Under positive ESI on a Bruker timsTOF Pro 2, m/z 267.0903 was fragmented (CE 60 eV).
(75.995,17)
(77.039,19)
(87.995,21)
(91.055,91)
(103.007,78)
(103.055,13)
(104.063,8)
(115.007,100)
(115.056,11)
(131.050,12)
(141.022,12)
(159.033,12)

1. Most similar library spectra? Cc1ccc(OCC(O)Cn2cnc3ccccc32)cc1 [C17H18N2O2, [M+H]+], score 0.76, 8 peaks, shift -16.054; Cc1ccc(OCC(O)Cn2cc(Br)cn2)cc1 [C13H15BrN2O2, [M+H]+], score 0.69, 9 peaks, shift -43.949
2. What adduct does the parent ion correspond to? [M+H]+
3. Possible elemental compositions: C10H16ClFN2O3 (-1.2 ppm), C13H15ClN2O2 (+3.1 ppm), C16H11FN2O (-9.5 ppm), C14H10N4O2 (+10.0 ppm); 27 CHNOPSFCl formulas within 10 ppm
4. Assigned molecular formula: C13H15ClN2O2
5. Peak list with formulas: 159.033 C6H8ClN2O+; 141.022 C6H6ClN2+; 131.050 C9H7O+; 115.007 C4H4ClN2+; 103.055 C8H7+; 103.007 C3H4ClN2+; 91.055 C7H7+; 77.039 C6H5+
6. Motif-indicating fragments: 77.039 = phenyl
7. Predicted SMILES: Cc1cccc(OCC(O)Cn2cc(Cl)cn2)c1
